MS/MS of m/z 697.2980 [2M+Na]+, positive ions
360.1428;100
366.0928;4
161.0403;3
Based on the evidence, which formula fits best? C18H19N5O2. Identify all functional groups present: urea; benzene ring. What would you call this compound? 1-[(4-phenoxyphenyl)methyl]-3-[1-(1H-1,2,4-triazol-3-yl)ethyl]urea. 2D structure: CC(NC(=O)NCc1ccc(Oc2ccccc2)cc1)c1nc[nH]n1. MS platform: Bruker timsTOF Pro 2. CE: 60 eV. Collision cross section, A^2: 250.3.
